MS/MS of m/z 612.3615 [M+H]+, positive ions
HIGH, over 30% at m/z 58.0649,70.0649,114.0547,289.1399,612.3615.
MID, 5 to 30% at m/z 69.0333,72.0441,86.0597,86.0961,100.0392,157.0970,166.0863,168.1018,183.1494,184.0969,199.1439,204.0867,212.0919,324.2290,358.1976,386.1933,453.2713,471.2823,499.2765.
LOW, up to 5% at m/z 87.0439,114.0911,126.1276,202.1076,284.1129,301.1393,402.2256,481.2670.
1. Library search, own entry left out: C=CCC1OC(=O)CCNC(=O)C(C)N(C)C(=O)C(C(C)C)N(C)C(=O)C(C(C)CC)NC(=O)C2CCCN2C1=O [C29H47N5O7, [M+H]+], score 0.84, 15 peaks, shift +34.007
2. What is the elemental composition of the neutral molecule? C29H49N5O9
3. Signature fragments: 86.0961 = leucine/isoleucine immonium; 70.0649 = pyrrolinium (proline/pyrrolidine immonium)
4. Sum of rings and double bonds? 8
5. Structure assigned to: Destruxin Ed1
6. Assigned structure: CCC(C)C1NC(=O)C2CCCN2C(=O)C(CC(O)CO)OC(=O)CCNC(=O)C(C)N(C)C(=O)C(C(C)C)N(C)C1=O
7. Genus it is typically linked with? Metarhizium
8. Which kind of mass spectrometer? Orbitrap ID-X
9. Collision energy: NCE 20/30/60 merged
